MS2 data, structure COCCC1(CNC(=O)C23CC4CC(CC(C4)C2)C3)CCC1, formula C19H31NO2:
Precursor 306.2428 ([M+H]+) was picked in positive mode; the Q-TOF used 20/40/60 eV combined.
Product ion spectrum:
+ <5%	77.039 [C6H5+], 91.055 [C7H7+], 95.086 [C7H11+], 180.139 [C11H18NO+]
++ 5-30%	79.054 [C6H7+], 93.070 [C7H9+], 107.086 [C8H11+], 274.217 [C18H28NO+]
+++ >30%	135.117 [C10H15+], 306.243 [C19H32NO2+]
CCS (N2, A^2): 177.7
